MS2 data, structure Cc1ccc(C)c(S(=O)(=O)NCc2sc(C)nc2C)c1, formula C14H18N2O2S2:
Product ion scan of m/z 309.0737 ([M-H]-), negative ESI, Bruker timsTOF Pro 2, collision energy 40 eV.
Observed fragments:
{"mass_to_charge": [70.9967,78.9734,79.9808,105.0698,112.0228,120.0822,169.0324,184.0441],
 "i": [64,5,4,3,21,11,12,100],
 "assignment": ["","HNO2S-","H2NO2S-","C8H9-","C5H6NS-","","C8H9O2S-","C8H10NO2S-"]}
CCS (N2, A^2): 171.0
